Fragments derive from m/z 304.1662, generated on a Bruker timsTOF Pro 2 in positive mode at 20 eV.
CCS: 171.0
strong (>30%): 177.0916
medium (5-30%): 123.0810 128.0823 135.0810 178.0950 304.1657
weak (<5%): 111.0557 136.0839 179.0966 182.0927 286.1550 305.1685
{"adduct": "[M+H]+", "neutral_mass": "303.1583", "precursor_ion": "C16H22N3O3+", "fragments": "286.1550 C16H20N3O2+; 177.0916 C11H13O2+; 135.0810 C9H11O+; 128.0823 C5H10N3O+; 123.0810 C8H11O+; 111.0557 C5H7N2O+", "neutral_losses": "H2O (water) to 286.1550", "formula": "C16H21N3O3", "rdbe": "8", "groups": "amide; benzene ring", "smiles": "c1(C)ccc(OCCC(=O)NC(C)c2nc(C)no2)cc1C"}
